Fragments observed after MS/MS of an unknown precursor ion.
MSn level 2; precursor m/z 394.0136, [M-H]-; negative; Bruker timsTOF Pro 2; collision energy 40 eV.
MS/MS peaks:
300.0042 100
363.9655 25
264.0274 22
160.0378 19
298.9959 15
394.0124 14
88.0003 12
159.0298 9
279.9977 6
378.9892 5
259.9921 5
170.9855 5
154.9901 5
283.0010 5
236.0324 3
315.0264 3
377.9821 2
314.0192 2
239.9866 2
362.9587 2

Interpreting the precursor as [M-H]- gives M = 394.0136 + 1.0073, i.e. 395.0209 Da.
Mass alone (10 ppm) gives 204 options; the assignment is C15H13ClF3NO4S, error +0.7 ppm, RDBE 8.
Major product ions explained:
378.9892 C14H9ClF3NO4S-, loss of a methyl radical (CH3)
363.9655 C13H6ClF3NO4S-, loss of C2H6
160.0378 C7H5F3N-, loss of C8H7ClO4S
154.9901 C7H4ClO2-, loss of C8H8F3NO2S
Substructure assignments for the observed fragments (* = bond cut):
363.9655 *Oc1cc(S(=O)(=O)Nc2ccccc2C(F)(F)F)c(O*)cc1Cl
160.0378 *Nc1ccccc1C(F)(F)F
The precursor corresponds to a C15H13ClF3NO4S species with structure COc1cc(S(=O)(=O)Nc2ccccc2C(F)(F)F)c(OC)cc1Cl.
